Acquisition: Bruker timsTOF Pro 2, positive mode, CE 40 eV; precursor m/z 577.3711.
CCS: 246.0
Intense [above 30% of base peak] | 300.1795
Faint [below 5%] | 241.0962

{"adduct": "[2M+Na]+", "formula": "C14H23N5O"}
